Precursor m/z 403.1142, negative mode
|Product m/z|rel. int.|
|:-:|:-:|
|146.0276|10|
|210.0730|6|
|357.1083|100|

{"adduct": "[M+HCOO]-", "neutral_mass": "358.1163", "candidate_formulas": "C16H20F2N2O3S (-0.8 ppm), C10H19F5N2O6 (-0.9 ppm), C10H21F2N6O2PS (+2.1 ppm), C11H24ClN4O5P (-3.6 ppm); 48 CHNOPSFCl formulas within 5 ppm", "formula": "C16H20F2N2O3S", "precursor_ion": "C17H21F2N2O5S-", "rdbe": "7", "smiles": "c1cc(F)c(F)cc1C1(C)CC1C(=O)NC1CC(NS(C)(=O)=O)C1", "instrument": "Orbitrap ID-X", "collision_energy": "15% (normalized)"}
